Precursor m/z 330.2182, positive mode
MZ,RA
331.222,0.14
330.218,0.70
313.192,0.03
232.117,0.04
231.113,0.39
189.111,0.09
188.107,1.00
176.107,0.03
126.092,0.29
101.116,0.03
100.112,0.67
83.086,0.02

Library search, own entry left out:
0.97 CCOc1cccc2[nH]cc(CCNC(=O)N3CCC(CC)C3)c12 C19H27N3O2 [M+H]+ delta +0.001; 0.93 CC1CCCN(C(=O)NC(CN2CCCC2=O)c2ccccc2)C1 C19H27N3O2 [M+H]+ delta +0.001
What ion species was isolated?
[M+H]+
State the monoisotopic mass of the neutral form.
329.2103
Candidate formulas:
C19H27N3O2 (+1.8 ppm), C9H25F2N9O2 (+3.0 ppm), C14H28ClN7 (+4.4 ppm); 20 CHNOPSFCl formulas within 10 ppm
Proposed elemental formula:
C19H27N3O2
Major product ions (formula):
231.113 C13H15N2O2+; 188.107 C12H14NO+; 176.107 C11H14NO+; 126.092 C7H12NO+; 100.112 C6H14N+
Write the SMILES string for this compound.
CCOc1cccc2[nH]cc(CCNC(=O)N3CCCC(C)C3)c12
Instrument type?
Bruker timsTOF Pro 2
CE:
20 eV
Collision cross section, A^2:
172.9
